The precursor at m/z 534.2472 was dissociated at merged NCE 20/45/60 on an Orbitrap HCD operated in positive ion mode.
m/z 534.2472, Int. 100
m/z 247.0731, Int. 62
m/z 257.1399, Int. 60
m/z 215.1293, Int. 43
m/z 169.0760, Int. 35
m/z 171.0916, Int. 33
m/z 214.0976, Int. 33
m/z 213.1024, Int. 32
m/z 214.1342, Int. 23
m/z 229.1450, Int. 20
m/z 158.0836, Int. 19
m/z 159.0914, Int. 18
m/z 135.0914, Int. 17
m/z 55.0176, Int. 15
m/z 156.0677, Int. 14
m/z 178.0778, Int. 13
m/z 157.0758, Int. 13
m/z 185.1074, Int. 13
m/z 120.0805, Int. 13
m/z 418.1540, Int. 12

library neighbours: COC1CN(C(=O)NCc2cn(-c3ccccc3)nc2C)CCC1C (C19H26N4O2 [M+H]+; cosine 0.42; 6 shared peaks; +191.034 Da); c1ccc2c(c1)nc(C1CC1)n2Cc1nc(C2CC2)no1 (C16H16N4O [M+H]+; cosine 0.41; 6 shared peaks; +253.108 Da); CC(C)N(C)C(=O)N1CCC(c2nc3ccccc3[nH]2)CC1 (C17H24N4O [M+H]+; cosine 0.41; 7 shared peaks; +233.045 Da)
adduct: [M+H]+
formula: C30H30F3N5O
groups: amide; secondary amine; aniline nitrogen; benzene ring; piperazine; pyrazole; trifluoromethyl
smiles: c1(-c2ccc(-c3ccc(C(F)(F)F)cc3)cc2)cc(CCC(=O)NC)n(-c2ccc(N3CCNCC3)cc2)n1
name: ILK-IN-2
